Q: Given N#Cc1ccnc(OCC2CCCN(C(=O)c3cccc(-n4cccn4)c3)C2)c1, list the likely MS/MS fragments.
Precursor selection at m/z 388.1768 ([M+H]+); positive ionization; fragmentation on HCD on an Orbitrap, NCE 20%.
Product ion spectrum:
171.055 27
212.082 5
268.144 100
388.176 2
